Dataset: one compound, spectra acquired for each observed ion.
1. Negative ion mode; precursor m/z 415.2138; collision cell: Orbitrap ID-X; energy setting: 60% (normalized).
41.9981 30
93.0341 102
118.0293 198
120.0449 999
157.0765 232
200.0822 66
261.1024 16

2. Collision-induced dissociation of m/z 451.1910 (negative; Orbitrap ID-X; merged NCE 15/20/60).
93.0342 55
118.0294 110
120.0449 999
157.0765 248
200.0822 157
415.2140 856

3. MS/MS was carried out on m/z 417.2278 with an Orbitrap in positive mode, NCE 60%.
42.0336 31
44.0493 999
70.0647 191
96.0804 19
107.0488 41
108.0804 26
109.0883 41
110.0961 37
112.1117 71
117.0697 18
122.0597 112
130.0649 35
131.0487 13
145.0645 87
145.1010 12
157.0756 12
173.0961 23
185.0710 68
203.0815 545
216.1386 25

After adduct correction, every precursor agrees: 416.2211 from 415.2138 as [M-H]-; 416.2216 from 451.1910 as [M+Cl]-; 416.2205 from 417.2278 as [M+H]+.
1. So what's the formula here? C25H28N4O2
2. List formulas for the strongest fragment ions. from the [M-H]- precursor, 200.0822 C11H10N3O-; 157.0765 C10H9N2-; 120.0449 C7H6NO-; 118.0293 C7H4NO-; 93.0341 C6H5O-
3. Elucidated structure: c1ccc2c(c1)C(NC(=O)c1nc(-c3ccccc3)[nH]c1C)CC1(CCN(C)CC1)O2
